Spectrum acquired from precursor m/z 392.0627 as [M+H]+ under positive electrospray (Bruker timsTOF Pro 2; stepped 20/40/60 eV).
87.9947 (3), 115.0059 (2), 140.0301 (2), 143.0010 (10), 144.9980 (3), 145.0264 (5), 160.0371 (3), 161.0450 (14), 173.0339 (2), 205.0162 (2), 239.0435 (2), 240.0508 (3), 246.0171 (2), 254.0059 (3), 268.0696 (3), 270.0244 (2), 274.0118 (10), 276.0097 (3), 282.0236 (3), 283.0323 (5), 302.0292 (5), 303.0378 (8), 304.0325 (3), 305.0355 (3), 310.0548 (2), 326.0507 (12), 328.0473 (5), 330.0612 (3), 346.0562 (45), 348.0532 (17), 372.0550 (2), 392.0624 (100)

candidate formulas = C8H19Cl2F3N5O3P (-0.1 ppm), C15H13ClF3N3O4 (+1.9 ppm), C10H20Cl2FN7S2 (-7.3 ppm), C13H12ClF6N3O2 (+8.2 ppm); 190 CHNOPSFCl formulas within 10 ppm
formula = C15H13ClF3N3O4
groups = carboxylic acid; alcohol; benzene ring; trifluoromethyl; aryl chloride
smiles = FC(F)(F)c1cccc(-n2ncc(NCC(C)(O)C(=O)O)c(Cl)c2=O)c1
